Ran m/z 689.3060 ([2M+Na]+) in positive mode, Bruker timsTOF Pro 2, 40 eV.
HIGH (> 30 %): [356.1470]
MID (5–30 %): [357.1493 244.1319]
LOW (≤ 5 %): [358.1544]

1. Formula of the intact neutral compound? C18H23NO5
2. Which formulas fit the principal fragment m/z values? 356.1470 C18H23NNaO5+, 244.1319 C13H19NNaO2+
3. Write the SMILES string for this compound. COc1ccc(C2(CNC(=O)C3CC3C(=O)O)CCOCC2)cc1
